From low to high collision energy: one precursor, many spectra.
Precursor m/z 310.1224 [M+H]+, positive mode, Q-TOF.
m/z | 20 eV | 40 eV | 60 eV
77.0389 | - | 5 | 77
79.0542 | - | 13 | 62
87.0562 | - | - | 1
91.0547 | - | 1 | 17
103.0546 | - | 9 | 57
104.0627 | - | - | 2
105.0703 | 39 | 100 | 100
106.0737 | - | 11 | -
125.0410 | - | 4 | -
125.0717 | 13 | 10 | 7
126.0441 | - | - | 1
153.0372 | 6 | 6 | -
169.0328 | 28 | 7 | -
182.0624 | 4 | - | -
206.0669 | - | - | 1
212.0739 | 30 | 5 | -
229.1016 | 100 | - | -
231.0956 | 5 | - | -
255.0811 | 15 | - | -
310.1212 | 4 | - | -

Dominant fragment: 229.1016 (C10H17N2O2S+) at low energy, 105.0703 (C8H9+) at high energy.
formula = C14H19N3O3S
smiles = C#CCNC(=O)NCCNS(=O)(=O)c1cc(C)ccc1C
